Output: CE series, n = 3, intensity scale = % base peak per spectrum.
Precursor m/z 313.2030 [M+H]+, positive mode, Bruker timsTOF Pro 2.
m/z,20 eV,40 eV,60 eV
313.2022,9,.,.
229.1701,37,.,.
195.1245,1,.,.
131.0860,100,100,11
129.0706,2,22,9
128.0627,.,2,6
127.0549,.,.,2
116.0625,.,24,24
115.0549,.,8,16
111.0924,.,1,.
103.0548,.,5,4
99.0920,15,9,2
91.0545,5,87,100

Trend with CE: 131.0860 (C10H11+) dominant early, 91.0545 (C7H7+) dominant late.
Question: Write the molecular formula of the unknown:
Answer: C18H24N4O
Question: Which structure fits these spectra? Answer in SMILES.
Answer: Cc1noc(C2CN(CC3CC3c3ccccc3)CCN2C)n1
Question: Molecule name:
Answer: 1-methyl-2-(3-methyl-1,2,4-oxadiazol-5-yl)-4-{[(1R,2R)-2-phenylcyclopropyl]methyl}piperazine
